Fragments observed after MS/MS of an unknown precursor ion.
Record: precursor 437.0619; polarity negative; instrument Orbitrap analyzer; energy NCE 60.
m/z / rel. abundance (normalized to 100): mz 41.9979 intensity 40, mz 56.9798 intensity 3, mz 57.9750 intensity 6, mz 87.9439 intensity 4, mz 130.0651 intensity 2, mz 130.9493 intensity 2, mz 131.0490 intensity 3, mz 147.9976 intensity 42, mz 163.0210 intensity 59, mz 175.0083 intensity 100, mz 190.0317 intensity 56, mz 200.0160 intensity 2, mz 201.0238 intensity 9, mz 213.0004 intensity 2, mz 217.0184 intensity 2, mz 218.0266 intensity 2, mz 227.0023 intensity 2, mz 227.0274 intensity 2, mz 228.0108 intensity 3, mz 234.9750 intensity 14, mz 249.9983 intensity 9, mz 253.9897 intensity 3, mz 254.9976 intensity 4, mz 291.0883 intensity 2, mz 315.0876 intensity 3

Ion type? [M-H]-. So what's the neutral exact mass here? 438.0708. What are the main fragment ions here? 234.9750 C10H5NO2S2-, 190.0317 C10H8NOS-, 163.0210 C9H7OS-, 41.9979 CNO-. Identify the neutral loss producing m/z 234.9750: C12H12NO2. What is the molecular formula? C22H18N2O4S2. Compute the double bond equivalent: 15. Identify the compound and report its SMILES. COc1ccc(C2c3sc(=O)[nH]c3SC3C(=O)N(c4ccc(C)cc4)C(=O)C32)cc1.
